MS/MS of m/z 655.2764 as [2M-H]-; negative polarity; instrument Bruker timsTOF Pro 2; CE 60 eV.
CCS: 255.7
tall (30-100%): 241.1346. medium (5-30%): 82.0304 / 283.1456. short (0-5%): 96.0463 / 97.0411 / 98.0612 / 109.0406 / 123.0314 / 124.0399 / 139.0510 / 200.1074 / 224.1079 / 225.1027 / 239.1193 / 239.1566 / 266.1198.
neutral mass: 328.1423
formula: C18H20N2O4
fragments: 283.1456 C17H19N2O2-; 241.1346 C15H17N2O-; 82.0304 C4H4NO-
smiles: Cc1cc(CC(=O)N2CCC(C(=O)O)(c3ccccc3)CC2)no1
